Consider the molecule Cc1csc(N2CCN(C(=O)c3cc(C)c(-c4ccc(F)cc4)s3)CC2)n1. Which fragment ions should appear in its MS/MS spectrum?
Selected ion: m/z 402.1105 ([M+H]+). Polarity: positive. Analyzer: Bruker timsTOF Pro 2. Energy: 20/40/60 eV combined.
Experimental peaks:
s [30-100%]: [147.0610 / 219.0282 [C12H8FOS+]]
m [5-30%]: [402.1116 [C20H21FN3OS2+]]
w [0-5%]: [146.0531 / 191.0330 [C11H8FS+]]
Ion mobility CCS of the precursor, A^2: 196.2
